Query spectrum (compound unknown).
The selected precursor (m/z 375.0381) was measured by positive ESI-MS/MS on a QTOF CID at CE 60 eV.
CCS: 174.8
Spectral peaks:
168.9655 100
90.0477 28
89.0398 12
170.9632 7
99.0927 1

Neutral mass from [M+H]+: 375.0381 - 1.0073 = 374.0308 Da.
The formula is C14H19BrN2O3S (+2.3 ppm, RDBE 6).
So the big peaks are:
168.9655 C7H6Br+, loss of C7H14N2O3S
90.0477 C7H6+, loss of C7H14BrN2O3S
89.0398 C7H5+, loss of C7H15BrN2O3S
These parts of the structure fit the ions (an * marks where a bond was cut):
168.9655 *Cc1cccc(Br)c1
90.0477 *Cc1cccc(*)c1
89.0398 *Cc1cccc(*)c1
Taken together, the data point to CC1CN(C(=O)CS(=O)(=O)Cc2cccc(Br)c2)CCN1 (C14H19BrN2O3S).
